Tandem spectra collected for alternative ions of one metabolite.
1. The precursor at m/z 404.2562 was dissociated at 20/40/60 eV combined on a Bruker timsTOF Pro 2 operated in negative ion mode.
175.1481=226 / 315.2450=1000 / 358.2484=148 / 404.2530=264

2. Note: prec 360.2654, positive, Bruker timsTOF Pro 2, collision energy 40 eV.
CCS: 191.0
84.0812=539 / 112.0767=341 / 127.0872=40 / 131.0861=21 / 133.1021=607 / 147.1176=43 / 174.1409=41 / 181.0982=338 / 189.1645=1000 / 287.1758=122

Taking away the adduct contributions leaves 359.2580 from 404.2562 as [M+HCOO]-; 359.2581 from 360.2654 as [M+H]+.
Molecular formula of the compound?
C21H33N3O2
Note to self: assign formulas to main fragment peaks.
from the [M+HCOO]- precursor, 358.2484 C21H32N3O2-; 315.2450 C20H31N2O-; 175.1481 C13H19-
Identify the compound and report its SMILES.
C(CNC(=O)C1CCN(C(N)=O)CC1)c1c(C)cc(C(C)(C)C)cc1C
